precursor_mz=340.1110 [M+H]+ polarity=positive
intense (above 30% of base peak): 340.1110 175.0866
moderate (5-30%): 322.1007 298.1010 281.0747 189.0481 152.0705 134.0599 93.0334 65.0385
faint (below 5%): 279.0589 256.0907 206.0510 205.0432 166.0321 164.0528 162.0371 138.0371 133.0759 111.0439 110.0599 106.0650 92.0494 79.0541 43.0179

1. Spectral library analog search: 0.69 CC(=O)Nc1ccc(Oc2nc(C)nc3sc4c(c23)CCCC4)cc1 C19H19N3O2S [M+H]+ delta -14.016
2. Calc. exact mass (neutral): 339.1041
3. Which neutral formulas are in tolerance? C17H19ClFNO3 (-0.1 ppm), C18H17N3O2S (-1.3 ppm), C12H16F3N3O5 (-1.4 ppm), C15H15F2N3O4 (+1.9 ppm); 37 CHNOPSFCl formulas within 5 ppm
4. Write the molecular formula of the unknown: C18H17N3O2S
5. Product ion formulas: 322.1007 C18H16N3OS+; 281.0747 C16H13N2OS+; 134.0599 C8H8NO+
6. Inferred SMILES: CC(=O)Nc1cccc(Oc2nc(C)nc3sc4c(c23)CCC4)c1
7. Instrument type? Orbitrap ID-X
8. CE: NCE 20/45/60 merged
